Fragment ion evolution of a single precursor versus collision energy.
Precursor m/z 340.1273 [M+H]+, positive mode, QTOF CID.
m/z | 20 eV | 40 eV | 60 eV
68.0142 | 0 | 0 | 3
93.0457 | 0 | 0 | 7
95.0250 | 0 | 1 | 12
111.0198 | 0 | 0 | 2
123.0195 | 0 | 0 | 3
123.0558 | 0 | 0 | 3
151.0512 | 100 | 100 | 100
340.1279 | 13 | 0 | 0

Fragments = 151.0512 C7H7N2O2+
Formula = C16H16F3N3O2
Smiles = O1CCCn2nc(C(=O)N(CC)c3ccc(C(F)(F)F)cc3)cc21
